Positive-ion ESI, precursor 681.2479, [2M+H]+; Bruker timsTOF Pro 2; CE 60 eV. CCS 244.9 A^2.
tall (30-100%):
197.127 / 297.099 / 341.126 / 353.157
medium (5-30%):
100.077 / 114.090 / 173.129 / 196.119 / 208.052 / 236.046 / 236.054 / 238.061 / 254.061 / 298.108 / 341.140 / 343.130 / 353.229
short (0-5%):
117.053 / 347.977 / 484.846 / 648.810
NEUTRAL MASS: 340.1190
PRECURSOR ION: C32H43Cl2N4O8+
DIAGNOSTIC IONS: 100.077 = methylene-morpholinium
FORMULA: C16H21ClN2O4
SMILES: O=C(COc1ccccc1Cl)N1CC(O)C(N2CCOCC2)C1
